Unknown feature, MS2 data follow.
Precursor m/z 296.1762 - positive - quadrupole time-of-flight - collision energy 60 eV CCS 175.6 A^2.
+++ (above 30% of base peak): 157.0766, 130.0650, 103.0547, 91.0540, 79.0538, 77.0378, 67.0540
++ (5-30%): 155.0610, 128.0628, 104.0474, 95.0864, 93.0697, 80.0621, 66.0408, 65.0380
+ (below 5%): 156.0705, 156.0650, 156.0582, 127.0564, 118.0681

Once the [M+H]+ adduct is accounted for, M = 296.1762 - 1.0073 = 295.1689 Da.
16 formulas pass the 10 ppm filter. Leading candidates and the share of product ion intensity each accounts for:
C18H21N3O +1.6 ppm, 95%
C15H22FN3O2 -2.3 ppm, 89%
C16H26NO2P -4.0 ppm, 96%
C11H18FN9 +6.8 ppm, 93%
C15H25N3OS -9.9 ppm, 89%
C16H26NO2P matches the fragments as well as C18H21N3O; still, the formula is C18H21N3O (+1.6 ppm, RDBE 10).
Working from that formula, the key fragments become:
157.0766 C10H9N2+, loss of C8H13NO
93.0697 C7H9+, loss of C11H13N3O
91.0540 C7H7+, loss of C11H15N3O
79.0538 C6H7+, loss of C12H15N3O
77.0378 C6H5+, loss of C12H17N3O; phenyl
67.0540 C5H7+, loss of C13H15N3O
65.0380 C5H5+, loss of C13H17N3O
Fragment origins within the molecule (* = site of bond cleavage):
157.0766 *Cn1cc(-c2ccccc2)cn1
93.0697 *C(C1CC1)C1CC1
79.0538 *c1ccccc1
77.0378 *c1ccccc1
So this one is N-(dicyclopropylmethyl)-2-(4-phenyl-1H-pyrazol-1-yl)acetamide, C18H21N3O, with SMILES O=C(Cn1cc(-c2ccccc2)cn1)NC(C1CC1)C1CC1.
